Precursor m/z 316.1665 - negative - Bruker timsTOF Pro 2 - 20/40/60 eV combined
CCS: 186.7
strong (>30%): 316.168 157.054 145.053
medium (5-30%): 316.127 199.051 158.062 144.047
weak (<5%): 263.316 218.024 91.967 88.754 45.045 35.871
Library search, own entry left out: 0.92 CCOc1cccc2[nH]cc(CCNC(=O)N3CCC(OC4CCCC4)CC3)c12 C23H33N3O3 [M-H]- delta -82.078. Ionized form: [M-H]-. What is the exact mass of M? 317.1739. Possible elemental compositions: C17H23N3O3 (-0.5 ppm), C12H24ClN7O (+2.2 ppm), C17H26ClF2N (+5.0 ppm), C16H28ClNO3 (-6.3 ppm), C13H27N5S2 (+9.4 ppm); 23 CHNOPSFCl formulas within 10 ppm. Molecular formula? C17H23N3O3. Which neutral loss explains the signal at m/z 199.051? C6H15NO. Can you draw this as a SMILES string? COc1cccc2[nH]cc(CCNC(=O)N3CCC(CO)C3)c12.
